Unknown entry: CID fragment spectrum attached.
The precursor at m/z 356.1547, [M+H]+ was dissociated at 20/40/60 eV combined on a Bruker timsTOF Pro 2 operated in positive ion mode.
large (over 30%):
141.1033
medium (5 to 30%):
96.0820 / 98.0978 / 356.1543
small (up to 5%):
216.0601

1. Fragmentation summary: 216.0601 C10H12ClFNO+; 141.1033 C7H13N2O+; 98.0978 C6H12N+; 96.0820 C6H10N+
2. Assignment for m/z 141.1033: C7H13N2O+
3. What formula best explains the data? C17H23ClFN3O2
4. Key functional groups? secondary amine, urea, benzene ring, piperidine, morpholine, aryl fluoride, aryl chloride
5. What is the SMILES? O=C(NCC1CCCNC1)N1CCOC(c2ccc(F)c(Cl)c2)C1
